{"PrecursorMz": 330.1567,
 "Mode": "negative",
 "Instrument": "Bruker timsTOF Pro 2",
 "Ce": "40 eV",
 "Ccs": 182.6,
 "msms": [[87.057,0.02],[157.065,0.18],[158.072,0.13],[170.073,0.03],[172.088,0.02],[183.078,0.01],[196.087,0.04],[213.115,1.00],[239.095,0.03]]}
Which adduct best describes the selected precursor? [M+HCOO]-. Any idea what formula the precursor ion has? C16H20N5O3-. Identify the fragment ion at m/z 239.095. C13H11N4O-. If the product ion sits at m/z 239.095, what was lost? C3H9NO2. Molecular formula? C15H19N5O. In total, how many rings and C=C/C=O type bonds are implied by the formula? 9. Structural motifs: urea, benzene ring. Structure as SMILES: CCNC(=O)NC1CCc2nnc(-c3ccccc3)n2C1.
